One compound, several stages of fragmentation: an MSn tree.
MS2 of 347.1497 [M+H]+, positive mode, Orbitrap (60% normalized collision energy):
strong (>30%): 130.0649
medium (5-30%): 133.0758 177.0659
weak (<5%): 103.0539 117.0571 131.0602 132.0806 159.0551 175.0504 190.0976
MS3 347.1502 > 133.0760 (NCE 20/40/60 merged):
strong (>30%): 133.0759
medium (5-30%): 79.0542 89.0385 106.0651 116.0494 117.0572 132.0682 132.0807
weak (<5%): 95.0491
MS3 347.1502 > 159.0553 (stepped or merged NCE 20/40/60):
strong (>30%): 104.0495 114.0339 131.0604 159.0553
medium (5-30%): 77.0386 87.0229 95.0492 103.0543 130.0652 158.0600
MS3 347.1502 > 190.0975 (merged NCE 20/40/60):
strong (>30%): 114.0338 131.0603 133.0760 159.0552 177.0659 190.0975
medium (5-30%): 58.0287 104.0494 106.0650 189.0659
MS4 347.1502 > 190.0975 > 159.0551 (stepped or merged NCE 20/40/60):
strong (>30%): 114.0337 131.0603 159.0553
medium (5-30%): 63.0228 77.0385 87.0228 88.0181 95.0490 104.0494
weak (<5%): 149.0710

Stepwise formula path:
C20H19N4O2+ -(C12H10N2O2)-> C8H9N2+
C20H19N4O2+ -(C11H12N2O)-> C9H7N2O+
C20H19N4O2+ -(C10H7NO)-> C10H12N3O+ -(CH5N)-> C9H7N2O+
Formula	C20H18N4O2
Smiles	CNC(=O)c1cc2cc(NC(=O)Cc3c[nH]c4ccccc34)ccc2[nH]1
